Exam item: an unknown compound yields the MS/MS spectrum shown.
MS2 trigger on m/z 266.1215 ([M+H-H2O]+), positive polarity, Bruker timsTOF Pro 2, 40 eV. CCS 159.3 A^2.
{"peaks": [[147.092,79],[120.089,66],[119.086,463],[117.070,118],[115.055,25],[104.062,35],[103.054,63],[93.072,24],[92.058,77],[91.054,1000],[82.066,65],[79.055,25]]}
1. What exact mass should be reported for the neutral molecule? 283.1242
2. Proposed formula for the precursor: C14H20NO2S+
3. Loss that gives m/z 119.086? C5H9NO2S
4. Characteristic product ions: 91.054 = benzyl/tropylium
5. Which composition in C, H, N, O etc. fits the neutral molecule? C14H21NO3S
6. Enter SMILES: CCCc1ccc(S(=O)(=O)N2CCC(O)CC2)cc1
